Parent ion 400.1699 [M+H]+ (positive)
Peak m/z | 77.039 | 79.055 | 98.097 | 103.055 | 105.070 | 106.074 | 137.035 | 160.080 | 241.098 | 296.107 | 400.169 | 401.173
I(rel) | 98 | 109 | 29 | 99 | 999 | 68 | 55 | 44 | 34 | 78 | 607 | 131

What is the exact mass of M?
399.1617
What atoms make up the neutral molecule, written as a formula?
C21H25N3O3S
Major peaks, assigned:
105.070 C8H9+, 103.055 C8H7+, 79.055 C6H7+
Total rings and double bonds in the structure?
11
Molecular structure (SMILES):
O=C(Nc1ccc(OCCc2ccccc2)nc1)N1CCC2CCC(C1)S2=O
Instrument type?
Bruker timsTOF Pro 2
CE:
stepped 20/40/60 eV
Collision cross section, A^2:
197.1
